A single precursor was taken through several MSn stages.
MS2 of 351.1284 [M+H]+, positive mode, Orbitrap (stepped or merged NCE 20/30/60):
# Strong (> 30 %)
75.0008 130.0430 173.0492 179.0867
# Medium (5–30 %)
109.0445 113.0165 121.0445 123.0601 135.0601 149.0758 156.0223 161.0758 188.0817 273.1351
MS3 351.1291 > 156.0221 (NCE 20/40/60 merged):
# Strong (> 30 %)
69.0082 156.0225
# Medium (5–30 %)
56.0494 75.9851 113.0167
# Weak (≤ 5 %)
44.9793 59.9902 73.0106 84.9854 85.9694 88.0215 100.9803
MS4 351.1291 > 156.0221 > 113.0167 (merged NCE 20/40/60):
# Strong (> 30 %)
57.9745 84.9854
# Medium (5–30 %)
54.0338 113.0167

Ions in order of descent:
C16H20FN4O2S+ -(C11H14FNO)-> C5H6N3OS+ -(CHNO)-> C4H5N2S+
FORMULA: C16H19FN4O2S
SMILES: CCc1nnc(NC(=O)NC2(c3ccc(F)cc3)CCOCC2)s1
NAME: 3-(5-ethyl-1,3,4-thiadiazol-2-yl)-1-[4-(4-fluorophenyl)oxan-4-yl]urea
